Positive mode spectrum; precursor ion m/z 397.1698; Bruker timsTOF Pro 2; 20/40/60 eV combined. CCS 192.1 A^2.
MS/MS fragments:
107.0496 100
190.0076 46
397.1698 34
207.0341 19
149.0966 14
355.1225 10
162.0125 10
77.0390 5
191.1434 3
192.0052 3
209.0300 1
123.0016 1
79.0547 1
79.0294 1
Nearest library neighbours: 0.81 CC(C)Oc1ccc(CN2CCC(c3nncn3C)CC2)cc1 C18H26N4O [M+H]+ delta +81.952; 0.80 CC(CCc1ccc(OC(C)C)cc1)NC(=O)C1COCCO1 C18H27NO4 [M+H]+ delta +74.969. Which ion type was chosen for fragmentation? [M+H]+. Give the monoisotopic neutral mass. 396.1620. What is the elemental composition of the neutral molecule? C21H24N4O2S. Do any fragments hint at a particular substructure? 107.0496 = hydroxybenzyl, 77.0390 = phenyl. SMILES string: CC(CCc1ccc(OC(C)C)cc1)NC(=O)c1csc(-c2ncccn2)n1. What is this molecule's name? N-{4-[4-(propan-2-yloxy)phenyl]butan-2-yl}-2-(pyrimidin-2-yl)-1,3-thiazole-4-carboxamide.
